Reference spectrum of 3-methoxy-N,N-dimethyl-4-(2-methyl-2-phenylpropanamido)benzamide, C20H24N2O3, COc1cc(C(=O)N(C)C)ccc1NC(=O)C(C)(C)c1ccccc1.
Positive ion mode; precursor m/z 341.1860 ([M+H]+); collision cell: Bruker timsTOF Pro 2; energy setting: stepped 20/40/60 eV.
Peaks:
{72.0451 [0.29] (C3H6NO+); 91.0548 [0.64] (C7H7+); 119.0859 [0.69] (C9H11+); 122.0604 [0.04] (C7H8NO+); 150.0554 [0.31] (C8H8NO2+); 195.1133 [0.55] (C10H15N2O2+); 296.1289 [0.21] (C18H18NO3+); 341.1871 [1.00] (C20H25N2O3+)}
